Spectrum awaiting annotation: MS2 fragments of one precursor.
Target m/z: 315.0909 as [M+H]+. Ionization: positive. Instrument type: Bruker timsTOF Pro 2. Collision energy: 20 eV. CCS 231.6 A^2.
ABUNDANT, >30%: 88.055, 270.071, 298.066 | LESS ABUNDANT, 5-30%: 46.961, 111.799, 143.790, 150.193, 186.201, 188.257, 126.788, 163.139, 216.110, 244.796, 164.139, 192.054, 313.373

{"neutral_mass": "314.0833", "precursor_ion": "C14H17ClFN2O3+", "neutral_losses": "H3N (ammonia) to 298.066; CH3NO (formamide (or NH3 + CO)) to 270.071", "formula": "C14H16ClFN2O3", "rdbe": "7", "name": "(2S,4R)-1-[2-(5-chloro-2-methoxyphenyl)acetyl]-4-fluoropyrrolidine-2-carboxamide", "smiles": "COc1ccc(Cl)cc1CC(=O)N1CC(F)CC1C(N)=O"}
